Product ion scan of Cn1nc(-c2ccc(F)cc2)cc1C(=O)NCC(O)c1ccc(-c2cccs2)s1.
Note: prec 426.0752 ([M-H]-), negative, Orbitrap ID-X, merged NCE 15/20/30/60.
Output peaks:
41.9980	3
54.0343	7
56.9798	10
84.0084	37
164.9829	12
260.0835	100
426.0770	2
